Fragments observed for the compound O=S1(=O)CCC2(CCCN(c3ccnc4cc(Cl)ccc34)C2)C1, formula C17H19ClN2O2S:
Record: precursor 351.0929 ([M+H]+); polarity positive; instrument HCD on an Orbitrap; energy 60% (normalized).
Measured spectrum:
mz <- c(67.0542, 79.0542, 81.0698, 164.0263, 177.0344, 179.0372, 191.0373, 203.0374, 205.0529, 259.0999, 351.0931)
intensity <- c(59, 21, 64, 96, 28, 367, 82, 87, 26, 1000, 64)
assignment <- c("C5H7+", "C6H7+", "C6H9+", "C9H7ClN+", NA, "C9H8ClN2+", "C10H8ClN2+", "C11H8ClN2+", "C11H10ClN2+", "C15H16ClN2+", "C17H20ClN2O2S+")
